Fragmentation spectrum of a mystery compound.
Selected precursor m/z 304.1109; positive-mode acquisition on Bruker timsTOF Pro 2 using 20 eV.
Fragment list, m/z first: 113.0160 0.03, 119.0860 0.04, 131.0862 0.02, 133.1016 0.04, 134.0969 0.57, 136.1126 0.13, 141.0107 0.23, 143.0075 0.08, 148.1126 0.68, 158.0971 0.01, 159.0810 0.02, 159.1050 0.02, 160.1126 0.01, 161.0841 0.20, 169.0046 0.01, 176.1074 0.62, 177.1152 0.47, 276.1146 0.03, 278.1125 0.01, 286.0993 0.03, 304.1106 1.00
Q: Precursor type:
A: [M+H]+
Q: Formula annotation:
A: C17H18ClNO2
Q: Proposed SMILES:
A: Cc1cc(C)c(NC(=O)COc2ccccc2Cl)c(C)c1
Q: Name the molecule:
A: 2-(2-chlorophenoxy)-N-(2,4,6-trimethylphenyl)acetamide
